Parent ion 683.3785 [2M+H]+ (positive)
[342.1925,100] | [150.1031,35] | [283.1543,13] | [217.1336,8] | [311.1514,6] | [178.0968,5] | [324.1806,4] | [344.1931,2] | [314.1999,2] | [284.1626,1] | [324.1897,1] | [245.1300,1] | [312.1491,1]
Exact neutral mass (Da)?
341.1852
What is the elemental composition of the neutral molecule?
C18H23N5O2
Unsaturation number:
10
Functional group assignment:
amide, lactam, aniline nitrogen, benzene ring, pyrazole
Annotation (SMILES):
CNC(=O)Cc1ccc(NC2CCCN(c3cnn(C)c3)C2=O)cc1
Instrument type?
Bruker timsTOF Pro 2
Which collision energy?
40 eV
CCS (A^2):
259.3
